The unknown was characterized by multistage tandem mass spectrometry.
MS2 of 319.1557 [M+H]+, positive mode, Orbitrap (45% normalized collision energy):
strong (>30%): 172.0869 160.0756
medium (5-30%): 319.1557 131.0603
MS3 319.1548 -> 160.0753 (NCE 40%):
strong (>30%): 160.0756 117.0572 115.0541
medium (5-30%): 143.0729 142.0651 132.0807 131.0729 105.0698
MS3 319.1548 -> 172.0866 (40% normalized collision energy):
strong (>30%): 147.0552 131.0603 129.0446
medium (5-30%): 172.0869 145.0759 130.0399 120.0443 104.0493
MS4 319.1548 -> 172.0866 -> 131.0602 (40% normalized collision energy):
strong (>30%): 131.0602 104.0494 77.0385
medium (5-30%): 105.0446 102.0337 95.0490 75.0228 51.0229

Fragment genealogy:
C19H19N4O+ -(C9H9N3)-> C10H10NO+
C19H19N4O+ -(C9H9NO)-> C10H10N3+ -(C2H3N)-> C8H7N2+
formula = C19H18N4O
smiles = O=c1cccc2n1CC1CC2CN(c2cnc3ccccc3n2)C1
